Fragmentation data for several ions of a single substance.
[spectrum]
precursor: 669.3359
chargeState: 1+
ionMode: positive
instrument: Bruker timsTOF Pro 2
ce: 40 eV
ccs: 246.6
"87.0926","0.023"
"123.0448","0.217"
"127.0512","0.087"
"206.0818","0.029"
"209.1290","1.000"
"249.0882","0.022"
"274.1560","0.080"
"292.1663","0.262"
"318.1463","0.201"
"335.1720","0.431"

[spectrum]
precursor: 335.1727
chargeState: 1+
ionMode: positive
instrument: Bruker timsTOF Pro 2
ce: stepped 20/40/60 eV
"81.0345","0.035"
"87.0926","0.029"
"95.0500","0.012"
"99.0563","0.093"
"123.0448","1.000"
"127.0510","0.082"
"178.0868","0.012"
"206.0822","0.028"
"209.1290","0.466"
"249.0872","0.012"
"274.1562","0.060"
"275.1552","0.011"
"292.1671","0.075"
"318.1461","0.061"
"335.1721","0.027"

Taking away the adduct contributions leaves 334.1643 from 669.3359 as [2M+H]+, 334.1654 from 335.1727 as [M+H]+.
Q: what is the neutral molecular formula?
C16H22N4O4
Annotate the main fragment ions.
from the [2M+H]+ precursor, 335.1720 C16H23N4O4+; 292.1663 C15H22N3O3+; 209.1290 C11H17N2O2+; 127.0512 C5H7N2O2+; 123.0448 C7H7O2+
Structural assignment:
Cc1cc(C(=O)N2CCN(C(=O)C3(NC(N)=O)CC3)CC2)c(C)o1
